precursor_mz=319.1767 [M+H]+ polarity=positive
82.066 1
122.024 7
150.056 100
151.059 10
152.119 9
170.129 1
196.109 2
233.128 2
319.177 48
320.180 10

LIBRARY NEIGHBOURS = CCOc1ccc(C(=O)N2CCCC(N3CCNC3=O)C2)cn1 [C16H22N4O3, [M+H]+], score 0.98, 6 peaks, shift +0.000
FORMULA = C16H22N4O3
SMILES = CCOc1ccc(C(=O)N2CCC(N3CCNC3=O)CC2)cn1
INSTRUMENT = Bruker timsTOF Pro 2
COLLISION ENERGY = 20 eV
CCS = 177.3
